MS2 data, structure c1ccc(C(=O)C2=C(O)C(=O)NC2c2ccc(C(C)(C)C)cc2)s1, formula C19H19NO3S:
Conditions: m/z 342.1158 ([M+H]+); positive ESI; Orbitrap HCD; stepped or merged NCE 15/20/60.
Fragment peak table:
mz,intensity,formula
57.0698,7,C4H9+
110.9902,100,C5H3OS+
157.0285,7,C10H5O2+
175.0392,4,
229.1049,2,
241.0318,3,C14H9O2S+
258.1122,8,C15H16NO3+
297.0944,83,C18H17O2S+
342.1157,6,C19H20NO3S+
